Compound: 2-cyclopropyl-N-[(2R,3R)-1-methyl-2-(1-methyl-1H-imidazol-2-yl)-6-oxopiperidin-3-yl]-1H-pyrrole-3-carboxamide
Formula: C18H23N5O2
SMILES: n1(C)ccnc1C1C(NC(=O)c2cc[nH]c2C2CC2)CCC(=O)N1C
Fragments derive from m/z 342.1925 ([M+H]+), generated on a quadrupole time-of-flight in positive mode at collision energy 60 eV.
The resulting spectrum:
# peak_mz	Relative intensity	Annotation
77.0395	29	C6H5+
79.0551	43
83.0614	7	C4H7N2+
105.0575	5	C7H7N+
106.0657	100	C7H8N+
109.0767	5	C6H9N2+
134.0606	6	C8H8NO+
150.1030	12	C8H12N3+
CCS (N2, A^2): 183.2
